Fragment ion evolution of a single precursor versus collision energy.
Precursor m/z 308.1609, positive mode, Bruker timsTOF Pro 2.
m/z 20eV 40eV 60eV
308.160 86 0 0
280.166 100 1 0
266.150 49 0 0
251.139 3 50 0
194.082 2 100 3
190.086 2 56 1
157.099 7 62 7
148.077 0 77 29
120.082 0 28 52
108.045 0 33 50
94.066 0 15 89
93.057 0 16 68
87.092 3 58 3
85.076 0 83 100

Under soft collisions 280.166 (C14H22N3O3+) leads; under hard collisions 85.076 (C4H9N2+) leads.
Ionized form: [M+H]+. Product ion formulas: 280.166 C14H22N3O3+, 266.150 C13H20N3O3+, 251.139 C13H19N2O3+, 194.082 C10H12NO3+, 190.086 C11H12NO2+, 157.099 C7H13N2O2+, 148.077 C9H10NO+, 120.082 C8H10N+. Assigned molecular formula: C15H21N3O4. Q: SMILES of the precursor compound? CC(=O)Nc1ccc(OCC(O)CN2CCNC(=O)C2)cc1. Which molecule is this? N-{4-[2-hydroxy-3-(3-oxopiperazin-1-yl)propoxy]phenyl}acetamide.
